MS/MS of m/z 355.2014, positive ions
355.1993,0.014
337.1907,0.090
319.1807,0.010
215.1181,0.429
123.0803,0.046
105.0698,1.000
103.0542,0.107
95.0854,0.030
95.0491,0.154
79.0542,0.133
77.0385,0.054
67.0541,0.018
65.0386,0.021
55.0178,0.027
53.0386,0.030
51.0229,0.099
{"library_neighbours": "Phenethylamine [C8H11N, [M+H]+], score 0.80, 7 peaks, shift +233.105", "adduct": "[M+H]+", "candidate_formulas": "C21H26N2O3 (-0.6 ppm), C17H30F3O2P (+1.6 ppm), C16H27ClN6O (+1.8 ppm), C18H27FN2O4 (-3.8 ppm); 19 CHNOPSFCl formulas within 5 ppm", "formula": "C21H26N2O3", "fragments": "215.1181 C13H15N2O+; 105.0698 C8H9+; 95.0491 C6H7O+", "smiles": "Cc1ccc(Cn2cccc(NC(=O)CC3(O)CCCCC3)c2=O)cc1", "instrument": "Orbitrap ID-X, MSn scans merged into one pseudo-MS2", "collision_energy": "NCE 20/30/40/60 merged"}
